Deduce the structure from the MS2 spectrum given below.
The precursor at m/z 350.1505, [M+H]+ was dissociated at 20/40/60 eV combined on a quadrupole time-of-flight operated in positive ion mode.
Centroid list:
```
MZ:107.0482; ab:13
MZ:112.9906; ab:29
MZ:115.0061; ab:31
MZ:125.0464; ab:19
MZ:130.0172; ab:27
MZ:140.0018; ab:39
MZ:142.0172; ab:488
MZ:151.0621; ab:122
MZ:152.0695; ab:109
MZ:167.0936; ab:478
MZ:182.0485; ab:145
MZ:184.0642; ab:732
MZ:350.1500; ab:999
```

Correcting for [M+H]+, the parent compound comes out at 350.1505 - 1.0073 = 349.1432 Da.
Formula: C15H20ClN7O, +4.1 ppm, RDBE 9 (one of 66 candidates at 10 ppm).
The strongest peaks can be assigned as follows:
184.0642 C8H11ClN3+, loss of C7H10N4O
182.0485 C8H9ClN3+, loss of C7H12N4O
167.0936 C7H11N4O+, loss of C8H10ClN3
151.0621 C6H7N4O+, loss of C9H14ClN3
142.0172 C5H5ClN3+, loss of C10H16N4O
Bond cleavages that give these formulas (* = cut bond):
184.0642 *c1nc(N2CCCC2)ncc1Cl
182.0485 *c1nc(N2CCCC2)ncc1Cl
167.0936 *C(=O)Nc1nc(C(C)C)nn1C
Structure: CC(C)c1nc(NC(=O)c2nc(N3CCCC3)ncc2Cl)n(C)n1 (C15H20ClN7O).
